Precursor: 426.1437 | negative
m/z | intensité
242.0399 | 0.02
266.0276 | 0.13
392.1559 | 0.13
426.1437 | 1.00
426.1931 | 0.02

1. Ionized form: [M-H]-
2. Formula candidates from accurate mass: C14H22F4N7O2P (+0.2 ppm), C18H23F6N3S (-1.7 ppm), C16H17F4N9O (+4.1 ppm); 87 CHNOPSFCl formulas within 5 ppm
3. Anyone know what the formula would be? C18H23F6N3S
4. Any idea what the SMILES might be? CN(C)C1CCCCC1NC(=S)NCc1cc(C(F)(F)F)cc(C(F)(F)F)c1
5. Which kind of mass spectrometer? Orbitrap ID-X
6. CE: NCE 20%
